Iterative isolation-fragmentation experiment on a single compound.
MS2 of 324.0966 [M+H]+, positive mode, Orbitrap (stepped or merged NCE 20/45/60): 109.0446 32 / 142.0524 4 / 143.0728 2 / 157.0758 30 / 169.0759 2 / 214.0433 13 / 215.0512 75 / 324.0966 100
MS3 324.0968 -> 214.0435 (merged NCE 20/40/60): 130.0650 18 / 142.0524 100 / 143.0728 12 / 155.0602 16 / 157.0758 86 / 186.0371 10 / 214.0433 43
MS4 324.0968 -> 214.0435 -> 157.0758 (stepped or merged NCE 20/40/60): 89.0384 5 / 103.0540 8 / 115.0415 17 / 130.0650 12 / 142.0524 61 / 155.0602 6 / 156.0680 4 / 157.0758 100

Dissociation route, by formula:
C18H15FN3S+ -(C7H7F)-> C11H8N3S+
1. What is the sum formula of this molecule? C18H14FN3S
2. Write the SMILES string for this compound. Cc1cc2nnc(SCc3ccccc3F)n2c2ccccc12
